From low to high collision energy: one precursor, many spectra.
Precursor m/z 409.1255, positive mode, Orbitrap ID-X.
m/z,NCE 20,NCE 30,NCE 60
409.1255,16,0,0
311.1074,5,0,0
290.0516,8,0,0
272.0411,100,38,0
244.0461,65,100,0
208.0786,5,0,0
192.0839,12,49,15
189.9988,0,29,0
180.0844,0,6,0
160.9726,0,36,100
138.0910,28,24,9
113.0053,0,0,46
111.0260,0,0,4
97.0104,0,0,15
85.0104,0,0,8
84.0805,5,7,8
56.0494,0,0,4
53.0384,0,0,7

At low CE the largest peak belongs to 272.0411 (C11H14NO3S2+); by high CE, 160.9726 (C5H5O2S2+) is largest.
{"adduct": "[M+H]+", "fragments": "272.0411 C11H14NO3S2+, 244.0461 C10H14NO2S2+, 189.9988 C6H8NO2S2+, 160.9726 C5H5O2S2+, 138.0910 C8H12NO+, 97.0104 C5H5S+", "formula": "C19H24N2O4S2", "smiles": "C1CCN(S(=O)(=O)c2ccc(C)s2)CC1C(=O)Nc1ccc(OC)c(C)c1"}
